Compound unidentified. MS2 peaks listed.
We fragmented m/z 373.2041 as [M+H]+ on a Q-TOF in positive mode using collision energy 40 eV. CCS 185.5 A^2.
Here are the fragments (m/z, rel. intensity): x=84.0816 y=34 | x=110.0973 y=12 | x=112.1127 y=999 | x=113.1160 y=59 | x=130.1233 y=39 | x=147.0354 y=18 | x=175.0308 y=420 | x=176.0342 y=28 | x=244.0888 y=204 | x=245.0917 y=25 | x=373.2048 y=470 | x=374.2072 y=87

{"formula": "C20H25FN4O2", "smiles": "O=C(c1cc2nccnc2cc1F)N1CCC(OCCN2CCCCC2)C1"}
